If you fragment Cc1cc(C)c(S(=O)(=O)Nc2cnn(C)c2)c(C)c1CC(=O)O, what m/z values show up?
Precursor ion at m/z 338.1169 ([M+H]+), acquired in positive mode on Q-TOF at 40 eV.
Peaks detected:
Large [>30%]:
96.0561 [C4H6N3+]
Medium [5-30%]:
97.0636, 131.0864 [C10H11+]
Small [<5%]:
69.0454 [C3H5N2+], 91.0548 [C7H7+], 133.1019 [C10H13+], 195.0487 [C10H11O2S+], 213.1262, 244.1086
